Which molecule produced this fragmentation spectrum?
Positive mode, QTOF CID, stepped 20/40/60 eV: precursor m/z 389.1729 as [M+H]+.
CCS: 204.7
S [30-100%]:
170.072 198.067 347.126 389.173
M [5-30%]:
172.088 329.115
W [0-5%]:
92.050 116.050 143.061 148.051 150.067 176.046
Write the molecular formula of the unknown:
C21H20N6O2
Moieties:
amide; aniline nitrogen; benzene ring; furan; pyrazole; pyrimidine
Predicted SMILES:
CC(C)n1nc(-c2ccco2)cc1NC(=O)c1ccc(Nc2ncccn2)cc1
